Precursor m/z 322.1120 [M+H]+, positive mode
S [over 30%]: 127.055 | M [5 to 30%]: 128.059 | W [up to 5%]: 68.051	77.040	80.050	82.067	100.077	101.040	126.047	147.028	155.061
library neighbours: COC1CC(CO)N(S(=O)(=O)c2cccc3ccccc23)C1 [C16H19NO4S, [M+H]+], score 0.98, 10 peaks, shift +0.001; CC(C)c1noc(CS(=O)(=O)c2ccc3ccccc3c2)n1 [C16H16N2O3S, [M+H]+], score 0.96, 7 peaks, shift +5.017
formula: C16H19NO4S
diagnostic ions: 77.040 = phenyl
smiles: COC1CC(CO)N(S(=O)(=O)c2ccc3ccccc3c2)C1
instrument: Bruker timsTOF Pro 2
collision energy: 60 eV
